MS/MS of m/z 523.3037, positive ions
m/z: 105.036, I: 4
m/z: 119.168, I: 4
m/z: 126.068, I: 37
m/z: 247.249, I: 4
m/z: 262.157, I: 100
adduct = [2M+H]+
neutral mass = 261.1477
formula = C14H19N3O2
smiles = Cn1ccc(NC(=O)CC2CC3CCC2C3)nc1=O
instrument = Bruker timsTOF Pro 2
collision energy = 40 eV
ccs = 230.1
